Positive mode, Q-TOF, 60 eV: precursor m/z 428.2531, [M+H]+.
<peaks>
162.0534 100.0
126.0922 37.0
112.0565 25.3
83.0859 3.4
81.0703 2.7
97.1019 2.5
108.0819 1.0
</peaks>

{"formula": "C22H32F3N3O2", "precursor_ion": "C22H33F3N3O2+", "fragments": "162.0534 C7H7F3N+; 126.0922 C7H12NO+; 83.0859 C6H11+", "groups": "amide, trifluoromethyl", "smiles": "Cn1ccc(C(NC(=O)C2CCC(NC(=O)CC3CCCCC3)CC2)C(F)(F)F)c1"}
